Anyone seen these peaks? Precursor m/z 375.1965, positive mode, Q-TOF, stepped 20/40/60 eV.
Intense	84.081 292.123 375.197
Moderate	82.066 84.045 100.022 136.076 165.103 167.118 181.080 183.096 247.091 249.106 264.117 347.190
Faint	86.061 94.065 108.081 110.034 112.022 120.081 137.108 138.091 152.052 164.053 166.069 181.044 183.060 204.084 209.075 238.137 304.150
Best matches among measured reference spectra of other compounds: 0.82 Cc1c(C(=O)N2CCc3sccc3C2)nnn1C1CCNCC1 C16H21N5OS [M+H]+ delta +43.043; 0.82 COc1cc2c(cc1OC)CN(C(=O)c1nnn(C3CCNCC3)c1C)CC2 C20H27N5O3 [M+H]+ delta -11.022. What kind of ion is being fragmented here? [M+H]+. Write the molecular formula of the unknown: C18H26N6OS. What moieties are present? amide, secondary amine, piperidine, thiazole. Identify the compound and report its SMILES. n1(C2CCNCC2)nnc(C(=O)N2CCC(c3nc(C)cs3)CC2)c1C.
